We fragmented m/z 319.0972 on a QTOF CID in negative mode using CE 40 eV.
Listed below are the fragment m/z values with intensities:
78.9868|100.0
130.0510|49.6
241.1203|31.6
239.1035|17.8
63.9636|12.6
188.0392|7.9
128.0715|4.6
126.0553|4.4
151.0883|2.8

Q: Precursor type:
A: [M-H]-
Q: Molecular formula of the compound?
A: C12H20N2O6S
Q: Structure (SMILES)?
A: CS(=O)(=O)N1CCCCC1C(=O)N1CCOC(C(=O)O)C1
